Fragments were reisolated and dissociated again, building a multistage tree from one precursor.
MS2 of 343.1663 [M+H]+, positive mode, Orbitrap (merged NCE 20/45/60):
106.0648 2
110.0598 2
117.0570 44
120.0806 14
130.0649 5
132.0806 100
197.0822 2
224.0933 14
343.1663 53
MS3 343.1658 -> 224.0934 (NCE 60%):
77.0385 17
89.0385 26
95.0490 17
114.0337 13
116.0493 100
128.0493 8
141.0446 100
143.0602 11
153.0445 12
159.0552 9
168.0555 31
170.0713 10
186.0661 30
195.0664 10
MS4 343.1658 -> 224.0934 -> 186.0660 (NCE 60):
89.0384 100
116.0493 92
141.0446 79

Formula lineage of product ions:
C20H19N6+ -(C8H9N)-> C12H10N5+
formula	C20H18N6
smiles	c1ccc(-n2ncc3c(N4CCC(c5ccccn5)C4)ncnc32)cc1
